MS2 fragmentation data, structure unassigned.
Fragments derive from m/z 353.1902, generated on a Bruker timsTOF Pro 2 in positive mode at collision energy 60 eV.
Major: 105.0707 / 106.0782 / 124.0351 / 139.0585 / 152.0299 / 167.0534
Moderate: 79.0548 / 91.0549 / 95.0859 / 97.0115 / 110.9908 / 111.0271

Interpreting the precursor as [M+H]+ gives M = 353.1902 - 1.0073, i.e. 352.1829 Da.
Note: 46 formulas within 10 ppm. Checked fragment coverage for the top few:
C18H28N2O3S +2.4 ppm, 100%
C12H29N6O2PS +5.4 ppm, 100%
C11H25FN8O2S +6.8 ppm, 100%
Coverage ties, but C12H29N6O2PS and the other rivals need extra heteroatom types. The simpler C18H28N2O3S is right (+2.4 ppm; RDBE 6).
Peak-by-peak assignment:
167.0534 C9H11OS+, loss of C9H18N2O2
152.0299 C8H8OS+, loss of C10H21N2O2
139.0585 C8H11S+, loss of C10H18N2O3
124.0351 C7H8S+, loss of C11H21N2O3
110.9908 C5H3OS+, loss of C13H26N2O2
The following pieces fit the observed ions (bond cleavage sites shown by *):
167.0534 *C(=O)c1ccc(C(C)(C)C)s1
139.0585 *c1ccc(C(C)(C)C)s1
110.9908 *C(=O)c1ccc(*)s1
This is 5-tert-butyl-N-[1-(3-methoxypropanoyl)piperidin-4-yl]thiophene-2-carboxamide (C18H28N2O3S): COCCC(=O)N1CCC(NC(=O)c2ccc(C(C)(C)C)s2)CC1
